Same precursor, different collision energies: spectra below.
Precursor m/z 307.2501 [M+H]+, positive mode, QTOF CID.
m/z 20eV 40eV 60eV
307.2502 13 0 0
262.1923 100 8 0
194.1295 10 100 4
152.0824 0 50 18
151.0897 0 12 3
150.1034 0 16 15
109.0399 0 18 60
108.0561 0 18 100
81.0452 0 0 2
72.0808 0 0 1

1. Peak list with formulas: 262.1923 C15H24N3O+; 194.1295 C10H16N3O+; 150.1034 C8H12N3+; 109.0399 C5H5N2O+
2. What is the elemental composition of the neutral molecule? C17H30N4O
3. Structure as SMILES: Cc1cc(C(=O)N(CCN(C)C)C2CCCC2)nn1C(C)C
